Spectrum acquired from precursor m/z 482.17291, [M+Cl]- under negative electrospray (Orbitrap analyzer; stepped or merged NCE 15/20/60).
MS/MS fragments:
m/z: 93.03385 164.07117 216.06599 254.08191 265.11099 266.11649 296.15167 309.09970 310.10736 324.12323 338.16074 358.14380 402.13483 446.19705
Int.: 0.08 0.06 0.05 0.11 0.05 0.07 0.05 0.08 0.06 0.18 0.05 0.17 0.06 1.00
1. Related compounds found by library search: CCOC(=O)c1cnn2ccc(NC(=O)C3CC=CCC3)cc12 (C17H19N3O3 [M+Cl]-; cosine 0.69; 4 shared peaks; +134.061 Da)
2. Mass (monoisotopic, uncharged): 447.2046
3. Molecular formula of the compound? C27H29NO5
4. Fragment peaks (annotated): 446.19705 C27H28NO5-, 358.14380 C23H20NO3-, 324.12323 C19H18NO4-, 254.08191 C15H12NO3-, 93.03385 C6H5O-
5. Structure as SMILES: CCOc1ccc(C2C(C(=O)OC)=C(C)NC3=C2C(=O)CC(c2ccc(OC)cc2)C3)cc1
